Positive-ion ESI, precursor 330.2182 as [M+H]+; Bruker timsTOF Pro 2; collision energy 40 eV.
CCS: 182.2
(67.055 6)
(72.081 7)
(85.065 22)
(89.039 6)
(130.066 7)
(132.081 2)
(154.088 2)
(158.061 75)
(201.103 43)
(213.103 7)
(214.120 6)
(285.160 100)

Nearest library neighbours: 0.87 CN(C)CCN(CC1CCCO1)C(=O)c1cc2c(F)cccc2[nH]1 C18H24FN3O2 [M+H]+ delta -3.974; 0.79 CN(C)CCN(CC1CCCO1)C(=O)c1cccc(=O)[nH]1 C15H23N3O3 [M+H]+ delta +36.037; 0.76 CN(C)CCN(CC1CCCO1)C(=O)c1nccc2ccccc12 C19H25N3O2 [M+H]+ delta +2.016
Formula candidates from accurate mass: C19H27N3O2 (+1.8 ppm), C9H28FN9OS (-3.7 ppm), C14H27F4N3O (+5.8 ppm); 20 CHNOPSFCl formulas within 10 ppm
So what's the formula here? C19H27N3O2
Compound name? N-[2-(dimethylamino)ethyl]-1-methyl-N-[(oxolan-2-yl)methyl]-1H-indole-2-carboxamide
Inferred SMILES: CN(C)CCN(CC1CCCO1)C(=O)c1cc2ccccc2n1C
